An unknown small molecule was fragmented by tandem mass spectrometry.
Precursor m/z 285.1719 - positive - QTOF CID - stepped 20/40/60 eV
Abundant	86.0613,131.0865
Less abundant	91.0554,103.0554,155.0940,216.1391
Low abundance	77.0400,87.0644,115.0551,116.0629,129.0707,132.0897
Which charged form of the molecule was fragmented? [M+H]+
Neutral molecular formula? C16H20N4O
Ring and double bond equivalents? 9
Annotation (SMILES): C(CCC(=O)NC1(c2ccccc2)CCC1)n1cncn1
